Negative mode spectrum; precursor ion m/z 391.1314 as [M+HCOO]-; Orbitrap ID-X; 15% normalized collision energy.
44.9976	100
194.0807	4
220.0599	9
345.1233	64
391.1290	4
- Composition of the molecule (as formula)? C18H19FN2O4
- Annotated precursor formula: C19H20FN2O6-
- Identify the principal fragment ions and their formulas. 44.9976 CHO2-
- Report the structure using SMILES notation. C(NC(=O)NCC(C)(O)c1ccc2c(c1)OCO2)c1ccc(F)cc1
